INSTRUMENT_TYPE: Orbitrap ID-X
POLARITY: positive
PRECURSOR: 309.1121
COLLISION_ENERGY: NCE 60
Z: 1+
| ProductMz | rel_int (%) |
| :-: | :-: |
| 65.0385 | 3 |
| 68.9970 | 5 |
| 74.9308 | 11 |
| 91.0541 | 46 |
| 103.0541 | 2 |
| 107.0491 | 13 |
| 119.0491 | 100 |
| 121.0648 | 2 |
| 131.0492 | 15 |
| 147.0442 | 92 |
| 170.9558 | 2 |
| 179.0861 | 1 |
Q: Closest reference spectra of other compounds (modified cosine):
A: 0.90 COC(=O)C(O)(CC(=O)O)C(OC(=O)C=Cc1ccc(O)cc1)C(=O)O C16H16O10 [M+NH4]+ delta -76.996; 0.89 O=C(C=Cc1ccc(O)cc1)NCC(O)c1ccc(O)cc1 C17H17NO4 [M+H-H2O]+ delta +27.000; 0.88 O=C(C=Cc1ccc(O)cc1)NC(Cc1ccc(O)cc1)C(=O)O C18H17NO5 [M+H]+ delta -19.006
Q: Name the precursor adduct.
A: [M+H]+
Q: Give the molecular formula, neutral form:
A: C19H16O4
Q: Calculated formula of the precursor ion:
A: C19H17O4+
Q: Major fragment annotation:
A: 147.0442 C9H7O2+, 131.0492 C9H7O+, 119.0491 C8H7O+, 107.0491 C7H7O+, 91.0541 C7H7+
Q: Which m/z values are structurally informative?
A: 147.0442 = coumaroyl acylium, 91.0541 = benzyl/tropylium
Q: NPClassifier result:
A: Shikimates and Phenylpropanoids; Diarylheptanoids; Linear diarylheptanoids
Q: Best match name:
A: Bisdemethoxycurcumin
Q: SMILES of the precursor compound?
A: O=C(C=Cc1ccc(O)cc1)CC(=O)C=Cc1ccc(O)cc1
Q: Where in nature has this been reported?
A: Curcuma longa, Curcuma zedoaria and 8 more
